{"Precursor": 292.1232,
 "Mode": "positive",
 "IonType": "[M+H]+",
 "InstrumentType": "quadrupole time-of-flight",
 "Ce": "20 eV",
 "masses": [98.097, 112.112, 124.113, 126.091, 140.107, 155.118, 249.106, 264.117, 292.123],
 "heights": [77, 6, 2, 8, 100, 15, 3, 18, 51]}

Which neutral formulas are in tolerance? C13H17N5OS (+1.9 ppm), C10H15F2N5O3 (+5.6 ppm), C7H20Cl2FN7 (+6.2 ppm), C13H14FN5O2 (+9.5 ppm); 26 CHNOPSFCl formulas within 10 ppm
Molecular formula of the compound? C13H17N5OS
Fragmentation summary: 140.107 C8H14NO+; 126.091 C7H12NO+; 112.112 C7H14N+; 98.097 C6H12N+
What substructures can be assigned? amide; thiophene
Can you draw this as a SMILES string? O=C(Cn1nnc(-c2cccs2)n1)N1CCCCCC1
Name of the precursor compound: 1-(azepan-1-yl)-2-[5-(thiophen-2-yl)-2H-1,2,3,4-tetrazol-2-yl]ethan-1-one
